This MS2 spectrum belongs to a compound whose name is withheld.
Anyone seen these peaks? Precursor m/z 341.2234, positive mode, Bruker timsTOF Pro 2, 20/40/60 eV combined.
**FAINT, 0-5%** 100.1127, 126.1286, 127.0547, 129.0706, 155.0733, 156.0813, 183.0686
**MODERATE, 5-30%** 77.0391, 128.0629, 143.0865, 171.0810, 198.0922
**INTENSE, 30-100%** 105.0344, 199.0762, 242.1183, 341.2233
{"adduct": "[M+H]+", "formula": "C21H28N2O2", "smiles": "c1(C)oc(-c2ccccc2)c(C(=O)NCCN2CCCCC2C)c1C", "name": "4,5-dimethyl-N-[2-(2-methylpiperidin-1-yl)ethyl]-2-phenylfuran-3-carboxamide"}
